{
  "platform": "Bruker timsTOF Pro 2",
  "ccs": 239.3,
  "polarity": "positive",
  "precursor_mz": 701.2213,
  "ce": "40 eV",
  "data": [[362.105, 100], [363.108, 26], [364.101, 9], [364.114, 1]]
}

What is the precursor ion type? [2M+Na]+. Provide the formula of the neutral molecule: C17H17N5OS. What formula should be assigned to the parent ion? C34H34N10NaO2S2+. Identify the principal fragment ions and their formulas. 362.105 C17H17N5NaOS+. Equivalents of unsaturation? 12.
